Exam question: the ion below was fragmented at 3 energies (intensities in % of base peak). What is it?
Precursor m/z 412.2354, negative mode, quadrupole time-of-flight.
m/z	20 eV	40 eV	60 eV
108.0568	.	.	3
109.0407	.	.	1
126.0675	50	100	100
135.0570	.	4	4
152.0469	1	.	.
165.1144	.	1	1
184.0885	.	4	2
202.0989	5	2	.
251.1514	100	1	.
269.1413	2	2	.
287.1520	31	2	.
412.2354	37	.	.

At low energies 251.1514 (C12H19N4O2-) dominates the spectrum; 126.0675 (C5H8N3O-) does so at high energies.
1. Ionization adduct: [M-H]-
2. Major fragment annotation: 287.1520 C15H19N4O2-; 251.1514 C12H19N4O2-; 126.0675 C5H8N3O-
3. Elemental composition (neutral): C22H31N5O3
4. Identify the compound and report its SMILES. CC(C)(NC(=O)c1ccccc1)c1noc(CCCNC(=O)NC2CCCCC2)n1
